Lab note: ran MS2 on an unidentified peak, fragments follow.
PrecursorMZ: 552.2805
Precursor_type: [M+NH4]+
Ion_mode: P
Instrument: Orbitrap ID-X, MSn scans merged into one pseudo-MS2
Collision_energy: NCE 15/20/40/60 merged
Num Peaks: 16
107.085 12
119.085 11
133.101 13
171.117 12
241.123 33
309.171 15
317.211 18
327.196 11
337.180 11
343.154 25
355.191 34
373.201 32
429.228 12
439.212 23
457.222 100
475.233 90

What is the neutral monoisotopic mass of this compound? 534.2465
Precursor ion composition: C28H42NO10+
Assign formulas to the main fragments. 475.233 C26H35O8+; 457.222 C26H33O7+; 373.201 C22H29O5+; 355.191 C22H27O4+; 241.123 C16H17O2+
Which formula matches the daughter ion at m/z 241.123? C16H17O2+
Single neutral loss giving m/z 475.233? C2H7NO2
What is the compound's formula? C28H38O10
Ring/double-bond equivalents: 10
Name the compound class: Lipids and lipid-like molecules > Steroids and steroid derivatives > Steroid lactones
Groups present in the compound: ester, lactone, ketone, alcohol, methoxy
Output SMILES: C=C1CC2C3(C)C(O)CC(=O)C(C)(C)C3C(O)C(OC(C)=O)C2(C)C2C(=O)OC(C)(C(=O)OC)C(=O)C12C
